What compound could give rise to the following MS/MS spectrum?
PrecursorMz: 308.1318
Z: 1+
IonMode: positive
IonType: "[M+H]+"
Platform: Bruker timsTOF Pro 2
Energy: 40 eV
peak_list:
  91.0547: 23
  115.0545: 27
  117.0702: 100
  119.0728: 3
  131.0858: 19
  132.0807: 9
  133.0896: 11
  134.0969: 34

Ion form [M+H]+; neutral M computed as 308.1318 - 1.0073 = 307.1245.
Mass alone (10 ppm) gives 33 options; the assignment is C16H21NO3S, error +1.0 ppm, RDBE 7.
Proposed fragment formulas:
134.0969 C9H12N+, loss of C7H10O3S
133.0896 C9H11N+, loss of C7H11O3S
117.0702 C9H9+, loss of C7H13NO3S
115.0545 C9H7+, loss of C7H15NO3S
91.0547 C7H7+, loss of C9H15NO3S; benzyl/tropylium
Parts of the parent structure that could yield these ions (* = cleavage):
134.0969 *NC1CC1c1ccccc1
133.0896 *NC1CC1c1ccccc1
117.0702 *C1CC1c1ccccc1
115.0545 *C1CC1c1ccccc1
Record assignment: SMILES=O=C(CS(=O)(=O)C1CCCC1)NC1CC1c1ccccc1; formula=C16H21NO3S
